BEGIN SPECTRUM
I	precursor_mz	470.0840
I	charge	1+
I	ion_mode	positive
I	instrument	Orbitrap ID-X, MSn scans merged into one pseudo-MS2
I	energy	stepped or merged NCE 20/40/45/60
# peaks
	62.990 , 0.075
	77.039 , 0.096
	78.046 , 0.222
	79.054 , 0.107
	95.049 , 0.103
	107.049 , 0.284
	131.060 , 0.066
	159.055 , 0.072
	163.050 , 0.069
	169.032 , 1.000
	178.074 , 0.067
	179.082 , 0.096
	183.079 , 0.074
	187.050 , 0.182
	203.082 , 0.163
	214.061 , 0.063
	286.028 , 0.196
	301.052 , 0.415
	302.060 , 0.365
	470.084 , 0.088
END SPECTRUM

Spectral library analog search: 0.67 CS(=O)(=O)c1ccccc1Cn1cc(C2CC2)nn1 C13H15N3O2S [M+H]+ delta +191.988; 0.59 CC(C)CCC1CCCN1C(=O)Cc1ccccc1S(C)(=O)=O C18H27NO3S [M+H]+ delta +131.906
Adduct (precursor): [M+H]+
Monoisotopic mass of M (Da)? 469.0766
Which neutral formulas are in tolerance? C22H19N3O5S2 (+0.2 ppm), C20H21FNO7PS (+1.5 ppm), C14H16Cl2F3N9O2 (+2.4 ppm), C15H21F5NO6PS (+4.2 ppm); 190 CHNOPSFCl formulas within 5 ppm
Anyone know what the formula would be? C22H19N3O5S2
List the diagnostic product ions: 77.039 = phenyl
What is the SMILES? COc1cc2ncn(-c3cc(OCc4ccccc4S(C)(=O)=O)c(C#N)s3)c2cc1OC
